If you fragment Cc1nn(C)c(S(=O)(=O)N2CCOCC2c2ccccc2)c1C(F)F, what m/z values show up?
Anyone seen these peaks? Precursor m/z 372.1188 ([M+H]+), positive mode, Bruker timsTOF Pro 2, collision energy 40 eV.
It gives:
#ProductMz;Abund
104.0312;8
105.0379;17
105.0707;9
107.0612;8
122.0839;20
126.0597;10
127.0671;19
131.0424;18
132.0712;21
145.0578;8
146.0658;20
147.0737;62
148.0879;30
159.0738;33
160.0815;14
205.0452;22
209.0203;34
212.0489;8
232.0558;100
252.0623;60
CCS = 172.1
